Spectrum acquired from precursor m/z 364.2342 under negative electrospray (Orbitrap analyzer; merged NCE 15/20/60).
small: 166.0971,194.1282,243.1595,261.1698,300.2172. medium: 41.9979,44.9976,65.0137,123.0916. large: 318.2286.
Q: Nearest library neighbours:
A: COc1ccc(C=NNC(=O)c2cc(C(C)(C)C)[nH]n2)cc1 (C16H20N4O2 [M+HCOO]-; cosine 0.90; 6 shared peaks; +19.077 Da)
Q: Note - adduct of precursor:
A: [M+HCOO]-
Q: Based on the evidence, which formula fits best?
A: C17H29N5O
Q: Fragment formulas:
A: 166.0971 C8H12N3O-; 123.0916 C7H11N2-; 65.0137 C3HN2-; 41.9979 CNO-
Q: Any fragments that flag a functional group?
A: 41.9979 = cyanate
Q: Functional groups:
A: amide; secondary amine; pyrazole
Q: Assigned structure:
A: CC1(C)CC(=NNC(=O)c2cc(C(C)(C)C)[nH]n2)CC(C)(C)N1
